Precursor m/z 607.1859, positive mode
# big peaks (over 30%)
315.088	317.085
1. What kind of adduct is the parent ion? [2M+Na]+
2. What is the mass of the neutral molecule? 292.0979
3. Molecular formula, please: C15H17ClN2O2
4. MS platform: Bruker timsTOF Pro 2
5. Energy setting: 20/40/60 eV combined
6. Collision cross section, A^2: 239.6
